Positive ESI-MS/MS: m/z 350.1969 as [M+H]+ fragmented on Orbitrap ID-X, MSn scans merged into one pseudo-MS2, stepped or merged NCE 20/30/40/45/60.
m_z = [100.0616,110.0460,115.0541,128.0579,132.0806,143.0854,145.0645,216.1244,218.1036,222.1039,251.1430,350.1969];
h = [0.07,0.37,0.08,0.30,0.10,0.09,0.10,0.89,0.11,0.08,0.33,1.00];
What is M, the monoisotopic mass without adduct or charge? 349.1903. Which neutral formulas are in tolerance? C12H27N7O3S (0.0 ppm), C20H23N5O (-1.8 ppm), C15H23F4N5 (+1.9 ppm), C12H25ClFN9 (-2.6 ppm), C14H28ClN5O3 (+4.5 ppm); 14 CHNOPSFCl formulas within 5 ppm. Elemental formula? C20H23N5O. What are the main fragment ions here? 251.1430 C18H19O+; 218.1036 C10H12N5O+; 216.1244 C11H14N5+; 145.0645 C10H9O+; 110.0460 C3H4N5+. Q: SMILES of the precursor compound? CCc1ccc(C2CC(c3ccccc3OC)n3nc(N)nc3N2)cc1. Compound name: 5-(4-ethylphenyl)-7-(2-methoxyphenyl)-4,5,6,7-tetrahydro[1,2,4]triazolo[1,5-a]pyrimidin-2-ylamine.
